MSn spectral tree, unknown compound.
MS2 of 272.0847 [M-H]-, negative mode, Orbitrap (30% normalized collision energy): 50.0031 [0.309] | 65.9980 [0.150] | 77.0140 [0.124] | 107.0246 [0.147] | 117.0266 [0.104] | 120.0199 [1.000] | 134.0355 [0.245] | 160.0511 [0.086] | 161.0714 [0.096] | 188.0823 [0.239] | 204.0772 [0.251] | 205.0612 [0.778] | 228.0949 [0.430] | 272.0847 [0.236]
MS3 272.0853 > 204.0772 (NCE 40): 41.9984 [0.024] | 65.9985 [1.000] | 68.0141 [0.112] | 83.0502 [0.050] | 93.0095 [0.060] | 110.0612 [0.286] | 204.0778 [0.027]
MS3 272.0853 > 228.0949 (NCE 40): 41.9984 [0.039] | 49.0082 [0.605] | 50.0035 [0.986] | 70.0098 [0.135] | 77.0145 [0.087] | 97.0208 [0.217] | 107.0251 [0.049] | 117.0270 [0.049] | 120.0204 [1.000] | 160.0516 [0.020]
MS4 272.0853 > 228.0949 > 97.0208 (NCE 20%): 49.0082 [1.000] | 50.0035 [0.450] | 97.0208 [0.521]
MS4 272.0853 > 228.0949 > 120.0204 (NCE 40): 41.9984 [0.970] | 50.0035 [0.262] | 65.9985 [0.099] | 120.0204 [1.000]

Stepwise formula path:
C11H12F2N3O3- -(CH2F2O)-> C10H10N3O2-
C11H12F2N3O3- -(CO2)-> C10H12F2N3O- -(C6H10FNO)-> C4H2FN2-
C11H12F2N3O3- -(CO2)-> C10H12F2N3O- -(C5H10F2)-> C5H2N3O-
FORMULA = C11H13F2N3O3
SMILES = O=C(O)C1CCCN(C(=O)c2cnn(C(F)F)c2)C1
